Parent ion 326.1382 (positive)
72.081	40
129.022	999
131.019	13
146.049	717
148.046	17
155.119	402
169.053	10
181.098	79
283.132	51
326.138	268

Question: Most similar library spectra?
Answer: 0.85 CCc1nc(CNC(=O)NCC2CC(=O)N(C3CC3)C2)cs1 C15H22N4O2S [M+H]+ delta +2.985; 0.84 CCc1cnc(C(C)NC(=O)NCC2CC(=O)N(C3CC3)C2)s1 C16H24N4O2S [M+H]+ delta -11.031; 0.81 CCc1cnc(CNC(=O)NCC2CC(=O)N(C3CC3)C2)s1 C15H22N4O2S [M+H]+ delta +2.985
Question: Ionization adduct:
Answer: [M+H]+
Question: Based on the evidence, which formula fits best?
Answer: C14H20ClN5O2
Question: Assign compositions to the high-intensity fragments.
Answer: 283.132 C13H20ClN4O+; 181.098 C9H13N2O2+; 155.119 C8H15N2O+; 146.049 C5H9ClN3+; 129.022 C5H6ClN2+
Question: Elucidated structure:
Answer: Cn1cc(Cl)c(CNC(=O)NCC2CC(=O)N(C3CC3)C2)n1
Question: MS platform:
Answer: Bruker timsTOF Pro 2
Question: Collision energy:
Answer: 20 eV
Question: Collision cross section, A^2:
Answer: 169.0
